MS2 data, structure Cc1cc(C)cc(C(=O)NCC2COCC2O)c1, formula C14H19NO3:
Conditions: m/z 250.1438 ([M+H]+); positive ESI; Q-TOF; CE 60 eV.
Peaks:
m=77.040 i=88 <C6H5+>
m=79.055 i=62
m=103.055 i=61 <C8H7+>
m=105.071 i=100 <C8H9+>
m=133.066 i=7 <C9H9O+>
